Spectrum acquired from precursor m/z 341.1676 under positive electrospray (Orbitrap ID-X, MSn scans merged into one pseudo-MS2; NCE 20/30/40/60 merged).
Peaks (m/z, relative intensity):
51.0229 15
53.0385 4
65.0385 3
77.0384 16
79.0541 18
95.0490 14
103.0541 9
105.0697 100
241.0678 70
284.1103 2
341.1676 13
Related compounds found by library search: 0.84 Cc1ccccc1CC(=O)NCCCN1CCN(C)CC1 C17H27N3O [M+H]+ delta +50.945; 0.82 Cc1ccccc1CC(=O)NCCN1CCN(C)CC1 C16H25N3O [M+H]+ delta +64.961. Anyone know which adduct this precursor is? [M+H]+. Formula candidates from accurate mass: C12H28N4O3S2 (+0.1 ppm), C17H22F2N2O3 (+1.4 ppm), C20H24N2OS (-1.8 ppm), C12H26ClFN6S (-2.6 ppm), C21H25O2P (+3.3 ppm); 21 CHNOPSFCl formulas within 5 ppm. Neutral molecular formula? C20H24N2OS. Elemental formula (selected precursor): C20H25N2OS+. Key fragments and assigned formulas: 241.0678 C15H13OS+; 105.0697 C8H9+; 79.0541 C6H7+; 77.0384 C6H5+; 51.0229 C4H3+. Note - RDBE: 10. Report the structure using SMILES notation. c1ccc(COc2ccc(C(=S)N3CCN(C)CC3)cc2)cc1C.
